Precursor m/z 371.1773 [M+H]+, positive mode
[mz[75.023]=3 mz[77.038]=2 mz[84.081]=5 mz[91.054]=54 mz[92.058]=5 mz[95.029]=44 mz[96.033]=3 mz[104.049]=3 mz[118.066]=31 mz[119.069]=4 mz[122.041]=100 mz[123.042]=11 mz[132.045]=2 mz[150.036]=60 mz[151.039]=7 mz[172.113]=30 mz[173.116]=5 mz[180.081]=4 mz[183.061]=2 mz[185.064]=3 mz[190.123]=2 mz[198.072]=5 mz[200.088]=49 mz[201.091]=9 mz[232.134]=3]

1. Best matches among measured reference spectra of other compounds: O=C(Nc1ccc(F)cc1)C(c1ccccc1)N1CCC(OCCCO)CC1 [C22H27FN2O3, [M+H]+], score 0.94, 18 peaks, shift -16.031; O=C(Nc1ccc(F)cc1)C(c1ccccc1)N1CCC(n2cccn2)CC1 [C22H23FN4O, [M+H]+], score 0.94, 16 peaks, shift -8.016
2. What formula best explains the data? C21H23FN2O3
3. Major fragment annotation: 200.088 C13H11FN+; 198.072 C13H9FN+; 150.036 C8H5FNO+; 122.041 C7H5FN+; 118.066 C8H8N+; 95.029 C6H4F+; 91.054 C7H7+; 84.081 C5H10N+
4. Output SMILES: CC(=O)OC1CCN(C(C(=O)Nc2ccc(F)cc2)c2ccccc2)CC1
5. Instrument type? Bruker timsTOF Pro 2
6. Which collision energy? 60 eV
7. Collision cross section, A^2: 195.1
